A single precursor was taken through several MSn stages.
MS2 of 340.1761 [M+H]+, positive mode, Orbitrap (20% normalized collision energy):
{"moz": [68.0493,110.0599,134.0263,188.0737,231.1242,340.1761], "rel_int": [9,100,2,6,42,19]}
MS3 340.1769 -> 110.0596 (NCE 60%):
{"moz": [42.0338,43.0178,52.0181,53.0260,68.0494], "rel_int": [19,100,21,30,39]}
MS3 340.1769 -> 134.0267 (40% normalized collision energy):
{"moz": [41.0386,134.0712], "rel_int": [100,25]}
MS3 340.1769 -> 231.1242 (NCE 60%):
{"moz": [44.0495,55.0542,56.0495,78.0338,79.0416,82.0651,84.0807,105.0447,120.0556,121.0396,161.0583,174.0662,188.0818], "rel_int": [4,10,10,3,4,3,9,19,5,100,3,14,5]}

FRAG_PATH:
C18H22N5O2+ -(C12H14N4O)-> C6H8NO+
C18H22N5O2+ -(C6H7NO)-> C12H15N4O+
FORMULA	C18H21N5O2
SMILES	Cc1noc(C)c1CN1CCCC(c2nc(-c3ccncc3)no2)C1
